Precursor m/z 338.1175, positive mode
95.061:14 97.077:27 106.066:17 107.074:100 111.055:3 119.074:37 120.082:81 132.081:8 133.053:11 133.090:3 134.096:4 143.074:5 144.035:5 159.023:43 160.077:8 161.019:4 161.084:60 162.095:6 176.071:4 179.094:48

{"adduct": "[M+H]+", "candidate_formulas": "C15H19N3O4S (+1.8 ppm), C16H15N7S (-2.2 ppm), C10H17ClF5N5 (+2.8 ppm); 68 CHNOPSFCl formulas within 10 ppm", "formula": "C15H19N3O4S", "rdbe": "8", "smiles": "Cc1nc(S(=O)(=O)Nc2cccc(CCCC(=O)O)c2)cn1C", "name": "4-[3-(1,2-dimethyl-1H-imidazole-4-sulfonamido)phenyl]butanoic acid", "instrument": "Bruker timsTOF Pro 2", "collision_energy": "40 eV", "ccs": "168.4"}
